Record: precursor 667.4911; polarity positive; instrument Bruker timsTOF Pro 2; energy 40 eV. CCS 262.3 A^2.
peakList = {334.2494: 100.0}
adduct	[2M+H]+
formula	C19H31N3O2
fragments	334.2494 C19H32N3O2+
